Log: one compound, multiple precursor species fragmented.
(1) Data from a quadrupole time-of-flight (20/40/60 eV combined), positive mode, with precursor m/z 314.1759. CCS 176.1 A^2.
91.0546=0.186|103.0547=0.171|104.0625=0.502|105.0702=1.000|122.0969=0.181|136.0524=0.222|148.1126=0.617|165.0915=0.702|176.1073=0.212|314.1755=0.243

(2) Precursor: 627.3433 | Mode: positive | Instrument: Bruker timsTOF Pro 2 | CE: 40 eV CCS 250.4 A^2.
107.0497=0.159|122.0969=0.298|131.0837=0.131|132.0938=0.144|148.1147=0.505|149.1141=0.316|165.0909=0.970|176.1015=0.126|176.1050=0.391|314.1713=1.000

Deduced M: 313.1686 from 314.1759 as [M+H]+; 313.1680 from 627.3433 as [2M+H]+.
{"formula": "C19H23NO3", "fragments": "from the [2M+H]+ precursor, 165.0909 C10H13O2+, 148.1147 C10H14N+, 122.0969 C8H12N+, 107.0497 C7H7O+", "smiles": "COc1cc(C)ccc1OC(C)C(=O)NCCc1ccccc1"}
